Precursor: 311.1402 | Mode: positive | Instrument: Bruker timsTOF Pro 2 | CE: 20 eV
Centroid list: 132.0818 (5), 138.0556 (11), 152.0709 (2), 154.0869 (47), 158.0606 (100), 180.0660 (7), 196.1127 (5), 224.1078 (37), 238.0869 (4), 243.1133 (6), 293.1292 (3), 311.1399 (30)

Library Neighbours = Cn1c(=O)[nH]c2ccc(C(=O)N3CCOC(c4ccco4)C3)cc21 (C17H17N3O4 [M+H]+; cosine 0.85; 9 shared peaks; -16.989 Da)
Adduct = [M+H]+
Neutral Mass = 310.1317
Formula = C18H18N2O3
Smiles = Cc1[nH]c2ccccc2c1C(=O)N1CCOC(c2ccco2)C1
